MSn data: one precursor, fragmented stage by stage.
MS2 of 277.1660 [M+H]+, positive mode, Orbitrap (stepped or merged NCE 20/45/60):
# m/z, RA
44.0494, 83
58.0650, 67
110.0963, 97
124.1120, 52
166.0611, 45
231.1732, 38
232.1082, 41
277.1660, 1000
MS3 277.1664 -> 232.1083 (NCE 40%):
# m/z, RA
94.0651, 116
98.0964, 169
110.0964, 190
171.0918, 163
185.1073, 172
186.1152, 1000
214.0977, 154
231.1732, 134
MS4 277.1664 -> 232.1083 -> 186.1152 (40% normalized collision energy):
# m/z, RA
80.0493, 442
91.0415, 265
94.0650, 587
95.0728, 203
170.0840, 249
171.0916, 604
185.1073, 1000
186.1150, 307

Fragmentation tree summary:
C14H21N4O2+ -(C2H7N)-> C12H14N3O2+ -(NO2)-> C12H14N2+
Formula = C14H20N4O2
Smiles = Cc1nc(N2CC3CCN(C)CC3C2)ccc1[N+](=O)[O-]
